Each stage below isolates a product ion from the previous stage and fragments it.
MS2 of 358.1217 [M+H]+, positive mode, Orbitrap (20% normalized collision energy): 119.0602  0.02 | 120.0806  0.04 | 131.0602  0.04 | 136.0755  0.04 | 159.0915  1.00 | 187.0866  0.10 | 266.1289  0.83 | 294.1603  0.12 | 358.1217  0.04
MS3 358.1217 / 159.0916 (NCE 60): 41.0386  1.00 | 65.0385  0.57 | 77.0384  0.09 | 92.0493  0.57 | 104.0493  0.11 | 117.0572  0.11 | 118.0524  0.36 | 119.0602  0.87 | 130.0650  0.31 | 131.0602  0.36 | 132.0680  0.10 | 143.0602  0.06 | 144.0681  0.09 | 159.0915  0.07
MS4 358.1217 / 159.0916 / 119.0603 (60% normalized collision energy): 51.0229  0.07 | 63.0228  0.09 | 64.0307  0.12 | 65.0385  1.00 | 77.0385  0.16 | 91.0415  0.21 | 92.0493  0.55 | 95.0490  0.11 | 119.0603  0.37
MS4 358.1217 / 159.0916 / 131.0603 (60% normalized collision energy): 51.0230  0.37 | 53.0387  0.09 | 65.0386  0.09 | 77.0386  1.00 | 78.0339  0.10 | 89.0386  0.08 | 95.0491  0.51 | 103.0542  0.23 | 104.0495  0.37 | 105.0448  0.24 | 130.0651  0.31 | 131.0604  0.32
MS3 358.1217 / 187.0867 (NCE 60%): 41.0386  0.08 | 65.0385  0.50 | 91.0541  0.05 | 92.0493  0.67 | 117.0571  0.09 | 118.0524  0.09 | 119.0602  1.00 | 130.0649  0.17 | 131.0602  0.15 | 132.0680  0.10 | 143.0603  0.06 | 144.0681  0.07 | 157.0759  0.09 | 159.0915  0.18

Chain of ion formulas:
C18H20N3O3S+, minus C8H9NO3S gives C10H11N2+, minus C3H4 gives C7H7N2+
C18H20N3O3S+, minus C8H9NO3S gives C10H11N2+, minus C2H4 gives C8H7N2+
C18H20N3O3S+, minus C7H9NO2S gives C11H11N2O+
1. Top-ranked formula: C18H19N3O3S
2. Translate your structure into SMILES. CN(C(=O)CN1c2ccccc2N(C2CC2)S1(=O)=O)c1ccccc1
